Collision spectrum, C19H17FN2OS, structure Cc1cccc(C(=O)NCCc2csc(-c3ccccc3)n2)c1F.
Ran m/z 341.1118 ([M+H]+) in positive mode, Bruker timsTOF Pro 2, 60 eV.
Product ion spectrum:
m/z: 83.0293 Int.: 28
m/z: 85.0108 Int.: 17
m/z: 89.0386 Int.: 4 [C7H5+]
m/z: 104.0499 Int.: 6 [C7H6N+]
m/z: 109.0452 Int.: 100 [C7H6F+]
m/z: 137.0405 Int.: 82 [C8H6FO+]
m/z: 188.0537 Int.: 5
CCS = 178.4
